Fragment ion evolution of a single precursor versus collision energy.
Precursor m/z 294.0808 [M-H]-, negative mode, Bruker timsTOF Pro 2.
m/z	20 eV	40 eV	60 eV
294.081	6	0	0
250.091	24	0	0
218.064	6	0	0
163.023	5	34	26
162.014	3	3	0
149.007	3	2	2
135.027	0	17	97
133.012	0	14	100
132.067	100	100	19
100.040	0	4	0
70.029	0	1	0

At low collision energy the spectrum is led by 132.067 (C5H10NO3-); at high energy, 133.012 (C8H5S-) takes over.
1. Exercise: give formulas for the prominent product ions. 250.091 C13H16NO2S-; 163.023 C9H7OS-; 135.027 C8H7S-; 133.012 C8H5S-; 132.067 C5H10NO3-
2. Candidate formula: C14H17NO4S
3. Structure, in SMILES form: COCCN(CC(=O)O)C(=O)C1CSc2ccccc21
